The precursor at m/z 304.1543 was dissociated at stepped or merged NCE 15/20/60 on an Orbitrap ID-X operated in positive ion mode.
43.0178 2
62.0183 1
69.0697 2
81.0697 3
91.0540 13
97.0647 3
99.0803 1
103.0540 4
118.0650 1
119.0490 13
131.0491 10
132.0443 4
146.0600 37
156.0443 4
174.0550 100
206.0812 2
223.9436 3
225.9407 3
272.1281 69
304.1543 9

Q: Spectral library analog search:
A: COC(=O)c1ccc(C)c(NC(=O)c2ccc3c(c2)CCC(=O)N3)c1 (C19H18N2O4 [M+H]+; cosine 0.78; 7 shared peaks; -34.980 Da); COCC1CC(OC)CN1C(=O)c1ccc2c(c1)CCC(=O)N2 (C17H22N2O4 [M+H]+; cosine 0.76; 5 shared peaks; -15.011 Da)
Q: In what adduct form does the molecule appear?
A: [M+H]+
Q: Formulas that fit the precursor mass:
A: C17H21NO4 (-0.1 ppm), C14H22FNO5 (-3.9 ppm), C12H21F4NO3 (+4.2 ppm), C18H17N5 (-4.5 ppm), C10H18FN7O3 (+5.0 ppm); 14 CHNOPSFCl formulas within 5 ppm
Q: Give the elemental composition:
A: C17H21NO4
Q: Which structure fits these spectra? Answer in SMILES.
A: COCc1c(C(=O)NC2(C)CCOCC2)oc2ccccc12
